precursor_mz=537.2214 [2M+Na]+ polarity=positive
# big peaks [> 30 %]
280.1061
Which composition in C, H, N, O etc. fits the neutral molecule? C14H15N3O2
Instrument: Bruker timsTOF Pro 2
Energy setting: stepped 20/40/60 eV
CCS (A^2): 230.6
